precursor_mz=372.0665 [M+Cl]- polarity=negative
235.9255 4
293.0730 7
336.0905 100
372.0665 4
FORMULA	C17H12FN5O2
FRAGMENTS	336.0905 C17H11FN5O2-
NEUTRAL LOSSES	ClH (hydrogen chloride) to 336.0905
GROUPS	amide; benzene ring; furan; aryl fluoride
SMILES	O=C(NCc1nnnn1-c1ccc(F)cc1)c1cc2ccccc2o1
INSTRUMENT	Orbitrap ID-X
COLLISION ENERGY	NCE 15
